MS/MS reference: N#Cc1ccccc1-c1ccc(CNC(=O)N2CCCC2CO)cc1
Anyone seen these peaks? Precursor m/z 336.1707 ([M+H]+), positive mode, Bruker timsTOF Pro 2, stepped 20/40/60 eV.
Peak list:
336.172 165
318.161 43
209.108 96
192.082 999
191.074 41
190.066 52
177.058 23
165.071 122
128.071 101
102.092 488
85.065 21
84.081 143
CCS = 172.9
